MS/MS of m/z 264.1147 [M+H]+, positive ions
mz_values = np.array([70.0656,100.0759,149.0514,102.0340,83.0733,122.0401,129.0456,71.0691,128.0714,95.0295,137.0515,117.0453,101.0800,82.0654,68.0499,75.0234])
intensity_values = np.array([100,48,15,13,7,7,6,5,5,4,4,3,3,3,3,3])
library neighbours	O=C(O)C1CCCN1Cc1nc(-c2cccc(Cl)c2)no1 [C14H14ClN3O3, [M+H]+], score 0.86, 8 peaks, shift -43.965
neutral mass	263.1070
formula	C13H14FN3O2
fragments	149.0514 C8H6FN2+; 137.0515 C7H6FN2+; 128.0714 C6H10NO2+; 102.0340 C7H4N+; 100.0759 C5H10NO+; 83.0733 C5H9N+; 70.0656 C4H8N+
diagnostic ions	70.0656 = pyrrolinium (proline/pyrrolidine immonium)
groups	carboxylic acid; tertiary amine; benzene ring; pyrrolidine; imidazole; aryl fluoride
smiles	OC(=O)C1CCCN1Cc1nc2c(F)cccc2[nH]1
instrument	Bruker timsTOF Pro 2
collision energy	60 eV
ccs	156.3
